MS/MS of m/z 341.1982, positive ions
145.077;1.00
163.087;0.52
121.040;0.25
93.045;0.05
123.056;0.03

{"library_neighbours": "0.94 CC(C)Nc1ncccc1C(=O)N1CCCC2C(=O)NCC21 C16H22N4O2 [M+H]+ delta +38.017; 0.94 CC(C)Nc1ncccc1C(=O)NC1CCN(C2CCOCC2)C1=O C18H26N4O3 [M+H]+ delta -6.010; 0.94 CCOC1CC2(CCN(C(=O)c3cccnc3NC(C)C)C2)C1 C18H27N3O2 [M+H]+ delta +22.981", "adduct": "[M+H]+", "neutral_mass": "340.1899", "formula": "C19H24N4O2", "smiles": "Cc1ccc(NC(=O)CN(C)C(=O)c2cccnc2NC(C)C)cc1", "name": "2-(N-methyl-1-{2-[(propan-2-yl)amino]pyridin-3-yl}formamido)-N-(4-methylphenyl)acetamide", "instrument": "Bruker timsTOF Pro 2", "collision_energy": "40 eV", "ccs": "187.0"}
